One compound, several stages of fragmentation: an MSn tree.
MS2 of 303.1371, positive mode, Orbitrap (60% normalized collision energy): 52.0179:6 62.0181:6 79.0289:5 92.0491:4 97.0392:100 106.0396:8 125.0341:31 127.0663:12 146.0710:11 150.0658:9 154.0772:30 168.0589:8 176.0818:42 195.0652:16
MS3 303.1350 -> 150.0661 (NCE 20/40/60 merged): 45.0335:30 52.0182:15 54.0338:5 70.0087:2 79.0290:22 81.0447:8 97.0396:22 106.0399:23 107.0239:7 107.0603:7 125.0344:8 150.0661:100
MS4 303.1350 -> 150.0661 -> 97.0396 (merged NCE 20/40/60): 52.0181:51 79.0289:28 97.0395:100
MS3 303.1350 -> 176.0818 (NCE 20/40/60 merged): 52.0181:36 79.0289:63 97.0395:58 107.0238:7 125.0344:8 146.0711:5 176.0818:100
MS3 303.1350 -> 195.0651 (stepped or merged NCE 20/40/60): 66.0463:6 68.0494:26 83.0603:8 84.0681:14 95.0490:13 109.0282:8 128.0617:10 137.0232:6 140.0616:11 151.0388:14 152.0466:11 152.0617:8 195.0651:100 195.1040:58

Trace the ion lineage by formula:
C14H16FN6O+ -(C7H8FN3)-> C7H8N3O+ -(C3H3N)-> C4H5N2O+
C14H16FN6O+ -(C5H6FN3)-> C9H10N3O+
Which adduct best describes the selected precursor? [M+H]+. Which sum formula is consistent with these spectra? C14H15FN6O. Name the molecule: 5-fluoro-4-methyl-6-[4-(pyrazine-2-carbonyl)piperazin-1-yl]pyrimidine. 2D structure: C1CN(C(=O)c2cnccn2)CCN1c1ncnc(C)c1F.
